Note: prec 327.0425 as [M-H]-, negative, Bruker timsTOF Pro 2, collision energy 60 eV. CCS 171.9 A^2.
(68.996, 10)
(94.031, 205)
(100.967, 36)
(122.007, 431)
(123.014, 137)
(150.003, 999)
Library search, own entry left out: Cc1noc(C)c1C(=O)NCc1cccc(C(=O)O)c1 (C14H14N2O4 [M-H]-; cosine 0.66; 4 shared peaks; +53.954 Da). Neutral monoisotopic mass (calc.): 328.0493. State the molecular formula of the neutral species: C14H11F3N2O2S. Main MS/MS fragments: 123.014 C6H5NS-, 122.007 C6H4NS-, 100.967 CF3S-. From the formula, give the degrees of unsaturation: 9. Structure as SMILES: c1cc(NC(=O)Cn2ccccc2=O)ccc1SC(F)(F)F.
